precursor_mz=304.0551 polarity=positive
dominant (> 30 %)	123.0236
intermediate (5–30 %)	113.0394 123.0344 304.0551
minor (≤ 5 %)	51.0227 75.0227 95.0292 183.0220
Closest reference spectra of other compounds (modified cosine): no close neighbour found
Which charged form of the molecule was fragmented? [M+H]+
Which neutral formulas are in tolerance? C14H10FN3O2S (+0.2 ppm), C12H4F3N7 (-0.7 ppm), C8H16Cl2FN5S (-3.1 ppm), C11H11F2N3O3S (-3.6 ppm), C9H10F5N3OS (+4.5 ppm); 27 CHNOPSFCl formulas within 5 ppm
What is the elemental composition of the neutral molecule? C14H10FN3O2S
Rings/DBs: 11
Write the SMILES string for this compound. O=C(Nc1nnc(Cc2cccs2)o1)c1ccc(F)cc1
Instrument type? Orbitrap ID-X
Energy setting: stepped or merged NCE 20/30/60
